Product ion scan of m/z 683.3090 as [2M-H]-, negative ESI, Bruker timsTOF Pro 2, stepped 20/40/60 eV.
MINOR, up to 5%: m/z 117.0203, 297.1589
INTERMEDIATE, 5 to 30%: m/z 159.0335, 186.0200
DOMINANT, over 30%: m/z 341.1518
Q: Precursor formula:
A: C38H43N4O8-
Q: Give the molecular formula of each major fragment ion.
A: 341.1518 C19H21N2O4-; 186.0200 C10H4NO3-
Q: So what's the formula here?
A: C19H22N2O4
Q: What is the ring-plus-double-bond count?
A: 10
Q: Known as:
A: 3-{3-[4-(oxolan-3-yl)piperidine-1-carbonyl]-1,2-oxazol-5-yl}phenol
Q: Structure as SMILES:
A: O=C(c1cc(-c2cccc(O)c2)on1)N1CCC(C2CCOC2)CC1
